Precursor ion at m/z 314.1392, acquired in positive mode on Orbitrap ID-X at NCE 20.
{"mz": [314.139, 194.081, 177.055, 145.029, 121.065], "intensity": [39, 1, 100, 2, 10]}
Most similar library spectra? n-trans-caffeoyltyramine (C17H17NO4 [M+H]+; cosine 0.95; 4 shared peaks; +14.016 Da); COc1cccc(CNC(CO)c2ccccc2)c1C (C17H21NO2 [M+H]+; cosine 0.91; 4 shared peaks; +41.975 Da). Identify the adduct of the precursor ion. [M+H]+. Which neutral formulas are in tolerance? C9H21FN5O4P (+1.3 ppm), C13H22F3NO2S (-1.3 ppm), C18H19NO4 (+1.6 ppm), C10H23N3O6S (+3.7 ppm), C12H20N5O3P (+4.9 ppm); 17 CHNOPSFCl formulas within 5 ppm. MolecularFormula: C18H19NO4. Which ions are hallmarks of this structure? 177.055 = feruloyl acylium. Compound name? N-trans-Feruloyltyramine. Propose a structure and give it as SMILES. COc1cc(C=CC(=O)NCCc2ccc(O)cc2)ccc1O. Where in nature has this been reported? Piper nigrum, Tinospora crispa and others.
